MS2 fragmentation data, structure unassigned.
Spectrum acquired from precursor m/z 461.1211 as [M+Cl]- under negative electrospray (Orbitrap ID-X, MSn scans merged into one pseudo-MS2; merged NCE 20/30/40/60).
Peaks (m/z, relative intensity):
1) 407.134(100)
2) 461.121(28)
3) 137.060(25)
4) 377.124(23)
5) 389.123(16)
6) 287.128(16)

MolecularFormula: C20H26O10. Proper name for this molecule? yadanziolide A. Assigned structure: CC1=CC(=O)C(O)C2(C)C1CC1OC(=O)C(O)C3(O)C4(CO)OCC13C2C(O)C4O.
